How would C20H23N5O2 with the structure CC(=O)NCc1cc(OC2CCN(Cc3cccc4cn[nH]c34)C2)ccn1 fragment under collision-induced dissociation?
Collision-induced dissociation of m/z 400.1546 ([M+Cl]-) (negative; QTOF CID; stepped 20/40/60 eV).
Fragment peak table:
large: m/z 123.0561 [C6H7N2O-]; 165.0671 [C8H9N2O2-]; 364.1779 [C20H22N5O2-]
small: m/z 94.0286 [C5H4NO-]
Collision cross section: 196.3
